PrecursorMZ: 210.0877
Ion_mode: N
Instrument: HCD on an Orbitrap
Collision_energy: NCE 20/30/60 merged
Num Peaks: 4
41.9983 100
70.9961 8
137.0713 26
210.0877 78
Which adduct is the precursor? [M-H]-
Possible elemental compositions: C7H15F2N3S (-2.4 ppm), C9H13N3O3 (-3.4 ppm), C9H16ClF2N (+4.9 ppm)
Elemental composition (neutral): C9H13N3O3
Which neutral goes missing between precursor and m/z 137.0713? C2H3NO2
Hydrogen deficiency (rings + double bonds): 5
Report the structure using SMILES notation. O=C(O)Cn1nc2n(c1=O)CCCCC2
Record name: 2-{3-oxo-2H,3H,5H,6H,7H,8H,9H-[1,2,4]triazolo[4,3-a]azepin-2-yl}acetic acid
